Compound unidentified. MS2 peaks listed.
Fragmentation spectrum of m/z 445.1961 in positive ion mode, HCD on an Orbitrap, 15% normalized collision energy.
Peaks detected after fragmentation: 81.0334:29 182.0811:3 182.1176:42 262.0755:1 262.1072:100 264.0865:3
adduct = [M+H]+
formula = C23H28N2O7
groups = amide; lactam; methoxy; benzene ring
smiles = COc1cc(NC(=O)C2C3C=CC4(CN(CC5CCCO5)C(=O)C24)O3)cc(OC)c1OC
